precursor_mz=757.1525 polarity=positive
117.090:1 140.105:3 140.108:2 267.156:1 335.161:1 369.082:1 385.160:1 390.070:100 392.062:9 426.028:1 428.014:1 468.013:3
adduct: [2M+Na]+
formula: C19H17N3OS2
smiles: CC1CCN(C(=O)c2cnc(-c3ccccn3)s2)c2ccccc2S1
instrument: Bruker timsTOF Pro 2
collision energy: 60 eV
ccs: 266.6
